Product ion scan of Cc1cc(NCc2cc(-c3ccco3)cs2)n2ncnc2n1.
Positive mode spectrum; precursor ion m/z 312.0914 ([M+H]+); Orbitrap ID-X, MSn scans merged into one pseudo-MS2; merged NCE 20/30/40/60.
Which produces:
Ion m/z | Abund | label
--- | --- | ---
44.9793 | 4 | 
65.0385 | 14 | 
68.9792 | 2 | 
89.0385 | 3 | 
90.0463 | 4 | 
91.0541 | 44 | 
102.0463 | 5 | 
119.0491 | 9 | 
134.0184 | 19 | C8H6S+
135.0262 | 28 | C8H7S+
163.0211 | 100 | C9H7OS+
312.0913 | 18 | C15H14N5OS+
